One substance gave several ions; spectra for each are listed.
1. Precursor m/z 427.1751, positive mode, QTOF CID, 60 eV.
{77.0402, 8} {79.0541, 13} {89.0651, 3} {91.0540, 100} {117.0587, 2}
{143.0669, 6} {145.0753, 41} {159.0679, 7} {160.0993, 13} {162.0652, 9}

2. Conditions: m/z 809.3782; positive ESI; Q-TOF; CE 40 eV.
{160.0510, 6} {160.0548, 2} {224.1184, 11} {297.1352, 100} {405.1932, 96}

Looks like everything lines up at 404.1859 from 427.1751 as [M+Na]+; 404.1855 from 809.3782 as [2M+H]+ neutral.
formula	C23H24N4O3
fragments	from the [M+Na]+ precursor, 162.0652 C8H8N3O+, 159.0679 C8H7N4+, 91.0540 C7H7+, 79.0541 C6H7+, 77.0402 C6H5+
smiles	Cc1ccn2ncc(C(=O)NC3C4CCC(C4)C3C(=O)OCc3ccccc3)c2n1
